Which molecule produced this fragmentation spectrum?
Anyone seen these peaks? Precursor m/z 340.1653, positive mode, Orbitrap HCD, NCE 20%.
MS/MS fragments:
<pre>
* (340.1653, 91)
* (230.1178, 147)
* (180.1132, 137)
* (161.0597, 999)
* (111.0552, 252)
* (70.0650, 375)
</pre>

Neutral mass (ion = [M+H]+): 340.1653 - 1.0073 = 339.1580 Da.
21 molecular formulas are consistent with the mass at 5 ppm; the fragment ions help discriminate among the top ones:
C9H19F2N9O3 +0.4 ppm, 100%
C19H21N3O3 -0.8 ppm, 100%
C14H22ClN7O +1.7 ppm, 100%
C13H22N7O2P +2.3 ppm, 100%
C12H21N9OS -2.8 ppm, 100%
Tied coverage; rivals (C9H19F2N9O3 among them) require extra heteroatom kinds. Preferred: C19H21N3O3, -0.8 ppm, RDBE 11.
Given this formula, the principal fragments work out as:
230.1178 C14H16NO2+, loss of C5H6N2O
180.1132 C9H14N3O+, loss of C10H8O2
161.0597 C10H9O2+, loss of C9H13N3O
111.0552 C5H7N2O+, loss of C14H15NO2
70.0650 C4H8N+, loss of C15H14N2O3; pyrrolinium (proline/pyrrolidine immonium)
Conclusion: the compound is Cc1nccc(OC2CCN(C(=O)CCC(=O)c3ccccc3)C2)n1, formula C19H21N3O3.
Stereochemical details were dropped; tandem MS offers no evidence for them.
